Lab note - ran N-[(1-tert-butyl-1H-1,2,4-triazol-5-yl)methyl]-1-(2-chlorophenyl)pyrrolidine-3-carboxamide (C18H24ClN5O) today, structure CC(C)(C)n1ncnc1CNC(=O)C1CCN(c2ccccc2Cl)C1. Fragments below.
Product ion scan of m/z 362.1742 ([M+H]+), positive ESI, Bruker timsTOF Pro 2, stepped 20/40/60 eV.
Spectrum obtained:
99.068  4 [C3H7N4+], 111.000  3 [C6H4Cl+], 138.011  16 [C7H5ClN+], 140.027  3 [C7H7ClN+], 178.043  5 [C10H9ClN+], 180.058  52 [C10H11ClN+], 190.043  2 [C11H9ClN+], 207.069  2 [C11H12ClN2+], 208.053  15 [C11H11ClNO+], 288.101  2 [C14H15ClN5+], 306.112  100 [C14H17ClN5O+], 362.175  11 [C18H25ClN5O+]
CCS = 185.6
